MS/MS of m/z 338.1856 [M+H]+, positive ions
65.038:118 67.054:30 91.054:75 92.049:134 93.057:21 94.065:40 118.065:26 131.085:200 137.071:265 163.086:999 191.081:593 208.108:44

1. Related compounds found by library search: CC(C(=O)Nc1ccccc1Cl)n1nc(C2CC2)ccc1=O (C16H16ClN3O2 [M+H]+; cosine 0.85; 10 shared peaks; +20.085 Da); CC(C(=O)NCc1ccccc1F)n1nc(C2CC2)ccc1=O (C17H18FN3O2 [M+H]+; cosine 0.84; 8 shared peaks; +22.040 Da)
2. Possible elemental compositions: C20H23N3O2 (-2.1 ppm), C11H25FN7O2P (-2.4 ppm), C12H25ClFN7O (-2.9 ppm), C14H28ClN3O4 (+4.4 ppm); 16 CHNOPSFCl formulas within 5 ppm
3. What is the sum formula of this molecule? C20H23N3O2
4. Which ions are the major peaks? 191.081 C10H11N2O2+; 163.086 C9H11N2O+; 137.071 C7H9N2O+
5. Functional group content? amide; benzene ring
6. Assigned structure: CC(C(=O)NC1CCCc2ccccc21)n1nc2c(cc1=O)CCC2
7. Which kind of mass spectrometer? Orbitrap ID-X, MSn scans merged into one pseudo-MS2
8. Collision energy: merged NCE 15/20/40/60
